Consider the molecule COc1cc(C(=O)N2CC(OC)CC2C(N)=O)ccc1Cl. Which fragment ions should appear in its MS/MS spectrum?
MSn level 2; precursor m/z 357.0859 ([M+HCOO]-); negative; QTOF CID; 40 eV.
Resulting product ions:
HIGH (> 30 %) at m/z 184.016 [C8H7ClNO2-].
MID (5–30 %) at m/z 132.052 / 179.117.
